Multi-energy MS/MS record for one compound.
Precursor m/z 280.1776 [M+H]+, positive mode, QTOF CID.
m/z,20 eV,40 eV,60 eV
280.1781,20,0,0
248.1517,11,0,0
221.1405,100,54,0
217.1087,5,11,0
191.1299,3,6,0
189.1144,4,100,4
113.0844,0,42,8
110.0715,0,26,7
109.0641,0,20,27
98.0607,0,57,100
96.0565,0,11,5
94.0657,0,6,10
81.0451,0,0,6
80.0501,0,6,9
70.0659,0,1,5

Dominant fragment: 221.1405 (C11H17N4O+) at low energy, 98.0607 (C5H8NO+) at high energy.
Question: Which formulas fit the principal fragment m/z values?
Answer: 248.1517 C12H18N5O+; 221.1405 C11H17N4O+; 217.1087 C11H13N4O+; 189.1144 C10H13N4+; 110.0715 C5H8N3+; 109.0641 C7H9O+; 98.0607 C5H8NO+; 96.0565 C4H6N3+
Question: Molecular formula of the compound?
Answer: C13H21N5O2
Question: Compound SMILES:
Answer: CNC(=O)C1(COC)CCCN1Cc1nccc(N)n1
